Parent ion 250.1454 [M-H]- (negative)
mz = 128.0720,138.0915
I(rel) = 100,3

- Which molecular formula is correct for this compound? C14H21NO3
- Product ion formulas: 128.0720 C6H10NO2-
- What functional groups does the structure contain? carboxylic acid, amide, piperidine
- Deduced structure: C1(=CC(=O)N2CCCC(C(=O)O)C2)CCCCC1
- Which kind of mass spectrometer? Bruker timsTOF Pro 2
- Energy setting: 40 eV
- Collision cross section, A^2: 165.7
